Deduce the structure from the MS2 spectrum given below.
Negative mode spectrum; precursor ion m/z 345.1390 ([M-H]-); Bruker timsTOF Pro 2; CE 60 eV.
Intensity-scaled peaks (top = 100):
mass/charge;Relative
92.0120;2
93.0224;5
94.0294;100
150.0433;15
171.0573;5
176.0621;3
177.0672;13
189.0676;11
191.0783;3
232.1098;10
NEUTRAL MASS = 346.1463
PRECURSOR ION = C17H21N4O2S-
FRAGMENTS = 232.1098 C12H14N3O2-; 189.0676 C10H9N2O2-; 177.0672 C9H9N2O2-; 150.0433 C7H6N2O2-; 94.0294 C5H4NO-
FORMULA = C17H22N4O2S
RDBE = 9
GROUPS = amide; phenol; tertiary amine; pyridine; piperidine; thiazole
SMILES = Cc1nc(CN2CCC(CNC(=O)c3cccnc3O)CC2)cs1
NAME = 2-hydroxy-N-({1-[(2-methyl-1,3-thiazol-4-yl)methyl]piperidin-4-yl}methyl)pyridine-3-carboxamide
